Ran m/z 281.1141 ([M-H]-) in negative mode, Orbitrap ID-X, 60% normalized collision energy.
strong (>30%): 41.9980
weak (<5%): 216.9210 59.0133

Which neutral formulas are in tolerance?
C13H18N2O5 (-0.7 ppm), C16H23ClS (+1.7 ppm), C19H16F2 (-2.2 ppm); 11 CHNOPSFCl formulas within 5 ppm
Composition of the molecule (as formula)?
C13H18N2O5
What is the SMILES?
COCC(C)(CC(=O)O)NC(=O)c1ccc(=O)n(C)c1
